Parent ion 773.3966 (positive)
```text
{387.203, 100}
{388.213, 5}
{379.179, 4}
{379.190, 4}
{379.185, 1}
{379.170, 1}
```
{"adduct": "[2M+H]+", "formula": "C20H26N4O4", "instrument": "Bruker timsTOF Pro 2", "collision_energy": "20 eV", "ccs": "272.0"}
